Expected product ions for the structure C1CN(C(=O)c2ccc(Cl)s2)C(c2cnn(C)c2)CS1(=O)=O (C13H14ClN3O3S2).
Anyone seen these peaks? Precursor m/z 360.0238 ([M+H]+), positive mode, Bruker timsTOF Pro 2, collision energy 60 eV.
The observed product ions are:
# 0-5%
107.061 [C6H7N2+] 108.069 [C6H8N2+] 109.076 [C6H9N2+]
# 5-30%
72.985 116.957 [C4H2ClS+]
# 30-100%
144.951 [C5H2ClOS+]
